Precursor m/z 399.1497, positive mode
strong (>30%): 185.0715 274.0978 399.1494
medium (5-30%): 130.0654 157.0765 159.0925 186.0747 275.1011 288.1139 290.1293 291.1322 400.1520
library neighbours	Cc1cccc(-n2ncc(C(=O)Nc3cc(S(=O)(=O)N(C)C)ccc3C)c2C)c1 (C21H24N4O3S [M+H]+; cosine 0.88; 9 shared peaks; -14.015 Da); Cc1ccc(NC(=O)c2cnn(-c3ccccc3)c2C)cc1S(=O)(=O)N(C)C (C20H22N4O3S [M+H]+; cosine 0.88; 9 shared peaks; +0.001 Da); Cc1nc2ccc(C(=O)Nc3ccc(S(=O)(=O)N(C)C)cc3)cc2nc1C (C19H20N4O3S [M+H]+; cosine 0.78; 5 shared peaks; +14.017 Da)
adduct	[M+H]+
neutral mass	398.1413
candidate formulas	C25H19FN2O2 (-1.6 ppm), C10H23FN10O2S2 (-1.7 ppm), C20H22N4O3S (+2.9 ppm), C12H27ClN8OS2 (-3.4 ppm), C25H22N2OS (-7.2 ppm); 146 CHNOPSFCl formulas within 10 ppm
formula	C20H22N4O3S
fragments	290.1293 C18H16N3O+; 288.1139 C18H14N3O+; 274.0978 C17H12N3O+; 185.0715 C11H9N2O+; 159.0925 C10H11N2+; 157.0765 C10H9N2+
smiles	Cc1ccc(S(=O)(=O)N(C)C)cc1NC(=O)c1cnn(-c2ccccc2C)c1
name	N-[5-(dimethylsulfamoyl)-2-methylphenyl]-1-(2-methylphenyl)-1H-pyrazole-4-carboxamide
instrument	Bruker timsTOF Pro 2
collision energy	20/40/60 eV combined
ccs	194.1
